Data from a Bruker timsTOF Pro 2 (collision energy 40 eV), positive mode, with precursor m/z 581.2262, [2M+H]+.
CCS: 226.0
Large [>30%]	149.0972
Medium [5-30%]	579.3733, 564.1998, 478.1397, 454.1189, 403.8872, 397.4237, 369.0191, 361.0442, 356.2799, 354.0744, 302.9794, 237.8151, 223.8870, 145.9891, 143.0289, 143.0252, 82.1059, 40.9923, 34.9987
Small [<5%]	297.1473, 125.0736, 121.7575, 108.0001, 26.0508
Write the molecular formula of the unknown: C15H18N2O2S. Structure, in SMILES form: N(C(=O)c1csc(C)n1)C(C)(C)c1ccccc1OC.
